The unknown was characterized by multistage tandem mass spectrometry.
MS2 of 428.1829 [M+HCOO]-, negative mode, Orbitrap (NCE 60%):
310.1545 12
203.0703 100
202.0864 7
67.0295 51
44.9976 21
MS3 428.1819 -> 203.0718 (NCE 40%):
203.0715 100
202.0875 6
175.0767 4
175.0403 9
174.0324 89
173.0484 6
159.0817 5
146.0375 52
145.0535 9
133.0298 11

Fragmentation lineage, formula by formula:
C22H26N3O6- -(C10H15N3O3)-> C12H11O3-
Formula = C21H25N3O4
Smiles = c1(CCC)cc(=O)oc2cc(OC(C)C(=O)NCCCn3ccnc3)ccc12
